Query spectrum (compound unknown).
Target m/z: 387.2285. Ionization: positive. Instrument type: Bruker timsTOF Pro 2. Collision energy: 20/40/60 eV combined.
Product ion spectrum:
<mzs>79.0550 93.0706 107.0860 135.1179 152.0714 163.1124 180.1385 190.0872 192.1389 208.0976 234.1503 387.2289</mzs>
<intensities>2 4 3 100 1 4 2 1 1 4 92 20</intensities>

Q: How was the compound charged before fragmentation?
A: [M+H]+
Q: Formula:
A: C22H30N2O4
Q: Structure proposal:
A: COc1ccc(NC(=O)CCNC(=O)C23CC4CC(CC(C4)C2)C3)cc1OC
